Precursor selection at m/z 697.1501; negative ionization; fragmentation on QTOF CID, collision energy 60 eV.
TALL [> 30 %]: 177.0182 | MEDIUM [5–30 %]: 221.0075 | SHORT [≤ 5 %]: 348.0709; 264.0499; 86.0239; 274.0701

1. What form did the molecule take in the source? [2M-H]-
2. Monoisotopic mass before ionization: 349.0784
3. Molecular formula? C17H16FNO4S
4. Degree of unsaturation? 10
5. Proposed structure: O=C(O)CC1CN(C(=O)c2ccc(-c3ccc(F)cc3)s2)CCO1
